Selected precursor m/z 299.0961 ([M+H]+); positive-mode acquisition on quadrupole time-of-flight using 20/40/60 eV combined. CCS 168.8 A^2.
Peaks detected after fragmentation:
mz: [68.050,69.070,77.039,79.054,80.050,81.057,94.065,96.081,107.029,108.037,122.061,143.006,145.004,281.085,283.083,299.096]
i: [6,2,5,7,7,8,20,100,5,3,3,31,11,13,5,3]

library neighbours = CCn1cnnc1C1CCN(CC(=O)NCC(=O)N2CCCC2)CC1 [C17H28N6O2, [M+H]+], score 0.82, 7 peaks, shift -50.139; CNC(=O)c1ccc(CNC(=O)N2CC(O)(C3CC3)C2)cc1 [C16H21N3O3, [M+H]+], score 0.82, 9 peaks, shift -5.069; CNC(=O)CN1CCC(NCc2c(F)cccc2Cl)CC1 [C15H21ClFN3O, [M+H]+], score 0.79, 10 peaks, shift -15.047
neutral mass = 298.0884
candidate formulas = C16H20Cl2O (-1.0 ppm), C14H16ClFN2O2 (+1.3 ppm), C17H15ClN2O (+5.1 ppm), C13H19N2O2PS (-5.6 ppm), C16H15N2O2P (+5.7 ppm); 44 CHNOPSFCl formulas within 10 ppm
formula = C14H16ClFN2O2
precursor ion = C14H17ClFN2O2+
fragments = 143.006 C7H5ClF+, 96.081 C6H10N+, 94.065 C6H8N+
diagnostic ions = 77.039 = phenyl
smiles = C12(CC1)CN(C(=O)NCc1ccc(Cl)cc1F)CC2O
